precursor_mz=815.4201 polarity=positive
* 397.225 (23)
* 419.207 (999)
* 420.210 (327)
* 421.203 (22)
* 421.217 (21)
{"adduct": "[2M+Na]+", "formula": "C22H28N4O3", "instrument": "Bruker timsTOF Pro 2", "collision_energy": "20 eV", "ccs": "278.6"}
